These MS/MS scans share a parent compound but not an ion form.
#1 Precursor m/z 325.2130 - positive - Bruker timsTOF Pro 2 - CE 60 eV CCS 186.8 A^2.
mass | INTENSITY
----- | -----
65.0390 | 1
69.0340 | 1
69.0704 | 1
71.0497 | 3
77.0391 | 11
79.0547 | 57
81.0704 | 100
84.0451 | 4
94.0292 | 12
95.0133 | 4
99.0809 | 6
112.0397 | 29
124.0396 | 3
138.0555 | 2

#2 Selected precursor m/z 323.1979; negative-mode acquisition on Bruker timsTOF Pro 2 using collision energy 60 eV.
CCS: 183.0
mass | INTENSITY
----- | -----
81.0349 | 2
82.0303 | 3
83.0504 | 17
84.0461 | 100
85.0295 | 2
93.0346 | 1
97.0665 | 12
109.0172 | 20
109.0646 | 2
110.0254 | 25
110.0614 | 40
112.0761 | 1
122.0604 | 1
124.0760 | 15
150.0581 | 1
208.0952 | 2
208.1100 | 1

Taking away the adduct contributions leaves 324.2057 from 325.2130 as [M+H]+; 324.2052 from 323.1979 as [M-H]-.
FORMULA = C17H28N2O4
FRAGMENTS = from the [M+H]+ precursor, 112.0397 C5H6NO2+, 99.0809 C6H11O+, 94.0292 C5H4NO+, 81.0704 C6H9+, 79.0547 C6H7+
SMILES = O=C(NC1CCCOCC1)C1CC1C(=O)NC1CCCOCC1
